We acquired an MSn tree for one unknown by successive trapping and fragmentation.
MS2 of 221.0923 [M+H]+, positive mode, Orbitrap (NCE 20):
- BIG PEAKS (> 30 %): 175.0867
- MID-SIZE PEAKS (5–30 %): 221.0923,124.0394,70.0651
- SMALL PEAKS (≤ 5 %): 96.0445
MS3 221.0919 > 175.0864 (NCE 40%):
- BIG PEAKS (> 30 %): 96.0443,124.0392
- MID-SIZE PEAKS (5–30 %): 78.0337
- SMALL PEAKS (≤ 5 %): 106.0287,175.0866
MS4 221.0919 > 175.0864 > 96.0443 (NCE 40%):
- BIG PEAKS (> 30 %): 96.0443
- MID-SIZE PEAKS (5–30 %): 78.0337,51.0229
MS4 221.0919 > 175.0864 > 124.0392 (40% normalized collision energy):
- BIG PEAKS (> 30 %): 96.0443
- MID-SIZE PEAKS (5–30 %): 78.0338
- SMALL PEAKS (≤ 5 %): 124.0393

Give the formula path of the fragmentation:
C11H13N2O3+ -(CH2O2)-> C10H11N2O+ -(C5H5N)-> C5H6NO+
Formula	C11H12N2O3
Smiles	O=C(O)C1CCCN1C(=O)c1ccccn1
